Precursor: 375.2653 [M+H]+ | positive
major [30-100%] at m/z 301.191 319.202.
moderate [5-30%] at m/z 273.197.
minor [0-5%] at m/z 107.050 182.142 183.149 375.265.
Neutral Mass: 374.2569
Formula: C22H34N2O3
Rdbe: 7
Name: 2-(tert-butoxy)-1-{4-[(oxan-4-yl)methyl]piperazin-1-yl}-2-phenylethan-1-one
Smiles: CC(C)(C)OC(C(=O)N1CCN(CC2CCOCC2)CC1)c1ccccc1
Instrument: Bruker timsTOF Pro 2
Collision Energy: 20 eV
Ccs: 197.0
